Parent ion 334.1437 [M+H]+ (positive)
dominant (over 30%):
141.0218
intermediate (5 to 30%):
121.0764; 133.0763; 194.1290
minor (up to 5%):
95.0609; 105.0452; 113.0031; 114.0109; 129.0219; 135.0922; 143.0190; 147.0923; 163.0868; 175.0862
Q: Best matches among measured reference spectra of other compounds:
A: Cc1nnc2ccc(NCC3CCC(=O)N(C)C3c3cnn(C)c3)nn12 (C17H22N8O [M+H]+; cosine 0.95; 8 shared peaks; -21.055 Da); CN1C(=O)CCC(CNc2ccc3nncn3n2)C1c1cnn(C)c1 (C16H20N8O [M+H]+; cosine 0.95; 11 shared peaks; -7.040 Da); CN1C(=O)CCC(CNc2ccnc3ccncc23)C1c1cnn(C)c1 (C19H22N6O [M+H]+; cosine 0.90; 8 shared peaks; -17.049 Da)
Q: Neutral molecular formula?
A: C16H20ClN5O
Q: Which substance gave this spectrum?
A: (5R,6S)-5-{[(3-chloropyridin-4-yl)amino]methyl}-1-methyl-6-(1-methyl-1H-pyrazol-4-yl)piperidin-2-one
Q: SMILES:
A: CN1C(=O)CCC(CNc2ccncc2Cl)C1c1cnn(C)c1
Q: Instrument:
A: Bruker timsTOF Pro 2
Q: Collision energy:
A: 40 eV
Q: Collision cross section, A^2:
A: 182.5
